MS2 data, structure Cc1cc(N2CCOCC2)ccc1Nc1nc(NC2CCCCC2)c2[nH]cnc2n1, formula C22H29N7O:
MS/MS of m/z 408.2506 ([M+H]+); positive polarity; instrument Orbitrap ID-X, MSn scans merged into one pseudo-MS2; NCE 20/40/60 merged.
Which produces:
55.054 7 C4H7+
65.038 35 C5H5+
91.054 53 C7H7+
105.070 7
109.065 23
118.065 60 C8H8N+
119.073 100 C8H9N+
120.081 5 C8H10N+
132.081 10 C9H10N+
145.063 6
146.096 6 C10H12N+
176.107 84 C11H14NO+
177.115 97 C11H15NO+
239.104 6 C12H11N6+
252.099 8 C12H10N7+
253.107 7
309.146 6 C16H17N6O+
311.149 13 C15H17N7O+
326.172 39 C16H20N7O+
408.250 59 C22H30N7O+
